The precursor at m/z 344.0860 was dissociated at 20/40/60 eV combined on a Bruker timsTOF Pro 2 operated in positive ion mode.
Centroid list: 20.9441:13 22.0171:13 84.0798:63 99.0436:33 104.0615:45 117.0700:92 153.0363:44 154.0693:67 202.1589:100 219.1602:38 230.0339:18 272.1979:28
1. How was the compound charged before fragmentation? [M+H]+
2. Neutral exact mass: 343.0783
3. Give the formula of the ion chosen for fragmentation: C15H23BrNO3+
4. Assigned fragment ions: 230.0339 C10H15BrO+
5. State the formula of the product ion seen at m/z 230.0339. C10H15BrO+
6. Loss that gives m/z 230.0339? C5H8NO2
7. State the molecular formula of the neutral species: C15H22BrNO3
8. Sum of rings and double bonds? 5
9. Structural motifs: amide; alcohol; benzene ring; aryl bromide
10. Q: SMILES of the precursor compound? CC(C)C(=O)NC(C)c1ccc(Br)cc1OCCCO
